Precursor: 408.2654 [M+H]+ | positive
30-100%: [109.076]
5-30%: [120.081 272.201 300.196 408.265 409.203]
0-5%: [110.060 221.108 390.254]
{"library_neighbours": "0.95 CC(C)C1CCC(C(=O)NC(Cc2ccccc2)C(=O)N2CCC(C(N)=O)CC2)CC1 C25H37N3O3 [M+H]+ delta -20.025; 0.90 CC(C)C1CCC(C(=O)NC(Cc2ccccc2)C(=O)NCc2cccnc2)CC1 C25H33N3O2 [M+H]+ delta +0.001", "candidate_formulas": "C19H39Cl2N5 (-0.3 ppm), C25H33N3O2 (+2.1 ppm), C24H38ClNO2 (-2.4 ppm), C22H37ClF3N (+3.6 ppm), C17H37N5O4S (+3.7 ppm); 19 CHNOPSFCl formulas within 5 ppm", "formula": "C25H33N3O2", "diagnostic_ions": "120.081 = phenylalanine immonium", "rdbe": "11", "smiles": "CC(C)C1CCC(C(=O)NC(Cc2ccccc2)C(=O)NCc2ccccn2)CC1", "instrument": "Orbitrap ID-X", "collision_energy": "NCE 20%"}
